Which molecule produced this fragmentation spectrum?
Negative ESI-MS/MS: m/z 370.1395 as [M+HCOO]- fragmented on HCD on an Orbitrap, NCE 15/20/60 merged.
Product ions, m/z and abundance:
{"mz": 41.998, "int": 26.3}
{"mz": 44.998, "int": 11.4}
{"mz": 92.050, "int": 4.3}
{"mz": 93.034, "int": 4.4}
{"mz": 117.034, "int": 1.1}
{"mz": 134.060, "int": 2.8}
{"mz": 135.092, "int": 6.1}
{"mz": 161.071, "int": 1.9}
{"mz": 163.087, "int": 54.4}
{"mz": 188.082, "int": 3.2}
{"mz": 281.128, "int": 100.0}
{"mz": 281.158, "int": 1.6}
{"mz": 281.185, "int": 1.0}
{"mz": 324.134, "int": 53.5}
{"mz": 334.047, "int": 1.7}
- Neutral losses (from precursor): CH2O2 (formic acid from the adduct) to 324.134
- Molecular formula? C18H19N3O3
- Enter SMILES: CN(C)C(=O)c1cccc(NC(=O)NC2COc3ccccc32)c1
